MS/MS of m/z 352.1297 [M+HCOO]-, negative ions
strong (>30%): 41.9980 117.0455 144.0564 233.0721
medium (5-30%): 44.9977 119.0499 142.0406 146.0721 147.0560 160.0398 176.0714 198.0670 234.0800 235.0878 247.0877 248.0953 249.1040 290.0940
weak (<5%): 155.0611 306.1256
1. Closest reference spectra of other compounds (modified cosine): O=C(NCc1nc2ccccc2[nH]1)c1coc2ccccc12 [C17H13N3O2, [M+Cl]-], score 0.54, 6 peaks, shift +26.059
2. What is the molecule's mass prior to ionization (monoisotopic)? 307.1321
3. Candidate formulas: C10H21N5O4S (+0.2 ppm), C18H17N3O2 (-1.9 ppm), C12H22ClF4NO (-3.6 ppm); 15 CHNOPSFCl formulas within 5 ppm
4. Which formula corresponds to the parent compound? C18H17N3O2
5. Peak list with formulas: 233.0721 C15H9N2O-; 117.0455 C7H5N2-; 41.9980 CNO-
6. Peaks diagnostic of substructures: 41.9980 = cyanate
7. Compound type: Benzodiazepines
8. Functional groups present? lactam; methoxy; aniline nitrogen; benzene ring
9. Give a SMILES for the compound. COc1ccc(C2Nc3ccccc3NC3=C2C(=O)NC3)cc1
10. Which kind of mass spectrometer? Orbitrap ID-X
11. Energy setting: NCE 60
